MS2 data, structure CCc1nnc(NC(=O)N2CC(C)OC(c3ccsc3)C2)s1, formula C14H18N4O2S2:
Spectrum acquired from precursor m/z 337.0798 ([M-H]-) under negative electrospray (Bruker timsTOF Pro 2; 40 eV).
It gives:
strong (>30%): 138.038 250.066
medium (5-30%): 110.991 111.028 123.015 128.029 138.067 182.065
